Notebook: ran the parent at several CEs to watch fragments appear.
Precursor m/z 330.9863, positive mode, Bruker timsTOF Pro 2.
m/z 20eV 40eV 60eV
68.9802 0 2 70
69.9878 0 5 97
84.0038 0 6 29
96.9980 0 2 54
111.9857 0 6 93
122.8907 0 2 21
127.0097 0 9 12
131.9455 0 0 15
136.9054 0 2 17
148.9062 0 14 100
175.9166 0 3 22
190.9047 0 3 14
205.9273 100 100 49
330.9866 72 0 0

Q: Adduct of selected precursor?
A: [M+H]+
Q: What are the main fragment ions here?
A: 205.9273 C5H5BrNOS+; 175.9166 C4H3BrNS+; 111.9857 C4H2NOS+; 96.9980 C4H3NS+
Q: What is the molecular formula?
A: C10H11BrN4O2S
Q: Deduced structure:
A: COc1nsc(CNc2nnc(C3CC3)o2)c1Br
